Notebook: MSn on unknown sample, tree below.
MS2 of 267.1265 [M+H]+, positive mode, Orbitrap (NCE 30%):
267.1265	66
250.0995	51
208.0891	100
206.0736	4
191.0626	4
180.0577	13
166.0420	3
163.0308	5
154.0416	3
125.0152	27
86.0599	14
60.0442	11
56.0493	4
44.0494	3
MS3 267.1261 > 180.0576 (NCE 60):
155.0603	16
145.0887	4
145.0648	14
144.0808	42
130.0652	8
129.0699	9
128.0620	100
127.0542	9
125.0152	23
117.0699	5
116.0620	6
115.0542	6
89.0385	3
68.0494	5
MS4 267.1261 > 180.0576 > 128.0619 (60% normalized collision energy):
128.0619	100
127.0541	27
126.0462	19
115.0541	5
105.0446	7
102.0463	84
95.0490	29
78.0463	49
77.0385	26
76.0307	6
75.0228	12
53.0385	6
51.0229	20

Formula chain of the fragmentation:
C14H20ClN2O+ -(C4H9NO)-> C10H11ClN+ -(ClH3N)-> C10H8+
Formula	C14H19ClN2O
Smiles	c1(Cl)ccc(CC2CC(NC(C)=O)CCN2)cc1
